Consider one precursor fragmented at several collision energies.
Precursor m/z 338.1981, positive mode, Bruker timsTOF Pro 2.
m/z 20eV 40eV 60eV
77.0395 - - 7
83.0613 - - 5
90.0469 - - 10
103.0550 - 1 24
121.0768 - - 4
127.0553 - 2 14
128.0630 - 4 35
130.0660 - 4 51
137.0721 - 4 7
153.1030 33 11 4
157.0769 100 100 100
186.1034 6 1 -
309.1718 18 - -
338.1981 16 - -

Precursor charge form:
[M+H]+
Elemental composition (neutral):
C19H23N5O
Predicted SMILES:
Cn1nccc1C1OCCC1CNCc1ccc(-n2cccn2)cc1
